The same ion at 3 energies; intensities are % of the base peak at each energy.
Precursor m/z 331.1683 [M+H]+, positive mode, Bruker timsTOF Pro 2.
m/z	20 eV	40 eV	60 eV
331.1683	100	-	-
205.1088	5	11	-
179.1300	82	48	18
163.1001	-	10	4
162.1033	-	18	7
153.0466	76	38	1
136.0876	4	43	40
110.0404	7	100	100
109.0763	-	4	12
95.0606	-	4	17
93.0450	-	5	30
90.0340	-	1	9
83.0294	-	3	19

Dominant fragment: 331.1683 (C16H20FN6O+) at low energy, 110.0404 (C6H5FN+) at high energy.
Question: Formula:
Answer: C16H19FN6O
Question: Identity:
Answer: N-[(3-fluoropyridin-2-yl)methyl]-4-(2-methylpyrimidin-4-yl)piperazine-1-carboxamide
Question: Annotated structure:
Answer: Cc1nccc(N2CCN(C(=O)NCc3ncccc3F)CC2)n1
